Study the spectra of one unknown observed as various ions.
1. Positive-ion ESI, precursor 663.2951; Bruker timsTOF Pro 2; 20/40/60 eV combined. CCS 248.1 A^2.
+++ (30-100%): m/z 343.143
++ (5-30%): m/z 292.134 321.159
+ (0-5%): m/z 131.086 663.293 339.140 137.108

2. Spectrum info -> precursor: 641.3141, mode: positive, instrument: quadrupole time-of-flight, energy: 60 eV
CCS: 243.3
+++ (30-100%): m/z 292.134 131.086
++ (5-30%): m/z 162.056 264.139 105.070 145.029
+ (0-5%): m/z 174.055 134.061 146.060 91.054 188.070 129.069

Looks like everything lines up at 320.1529 from 663.2951 as [2M+Na]+; 320.1534 from 641.3141 as [2M+H]+ neutral.
Neutral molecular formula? C20H20N2O2. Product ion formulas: from the [2M+H]+ precursor, 292.134 C19H18NO2+, 264.139 C18H18NO+, 162.056 C9H8NO2+, 131.086 C10H11+, 105.070 C8H9+. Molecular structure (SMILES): N1CC(C(=O)N2CCCc3ccccc3C2)c2ccccc2C1=O.
